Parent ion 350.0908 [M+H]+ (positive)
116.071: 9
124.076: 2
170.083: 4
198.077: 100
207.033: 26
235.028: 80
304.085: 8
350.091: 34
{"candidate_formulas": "C16H16ClN3O4 (+1.7 ppm), C11H25Cl2N3OS2 (+5.5 ppm), C17H17ClFN3S (+5.6 ppm), C10H15N5O9 (-9.9 ppm); 100 CHNOPSFCl formulas within 10 ppm", "formula": "C16H16ClN3O4", "fragments": "304.085 C15H15ClN3O2+, 235.028 C11H8ClN2O2+, 207.033 C10H8ClN2O+, 170.083 C8H12NO3+, 116.071 C5H10NO2+", "smiles": "OC(=O)C1CCCN1C(=O)CCc1nc(-c2ccc(Cl)cc2)no1", "instrument": "Bruker timsTOF Pro 2", "collision_energy": "20 eV", "ccs": "182.2"}
